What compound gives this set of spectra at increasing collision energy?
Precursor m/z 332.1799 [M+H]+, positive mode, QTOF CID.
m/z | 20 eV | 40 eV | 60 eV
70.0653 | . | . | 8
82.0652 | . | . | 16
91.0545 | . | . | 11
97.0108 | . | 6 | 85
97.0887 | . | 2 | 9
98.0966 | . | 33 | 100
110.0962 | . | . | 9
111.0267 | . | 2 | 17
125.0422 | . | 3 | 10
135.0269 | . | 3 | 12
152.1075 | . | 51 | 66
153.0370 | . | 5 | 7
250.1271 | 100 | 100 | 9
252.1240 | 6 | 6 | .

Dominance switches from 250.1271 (C14H20NOS+) to 98.0966 (C6H12N+) across the collision energy range.
Q: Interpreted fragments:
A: 250.1271 C14H20NOS+; 152.1075 C9H14NO+; 135.0269 C8H7S+; 111.0267 C6H7S+; 98.0966 C6H12N+; 97.0108 C5H5S+; 82.0652 C5H8N+
Q: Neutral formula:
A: C18H25N3OS
Q: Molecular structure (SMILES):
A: Cc1cnn(CC2CCCCN2C(=O)CCCc2cccs2)c1
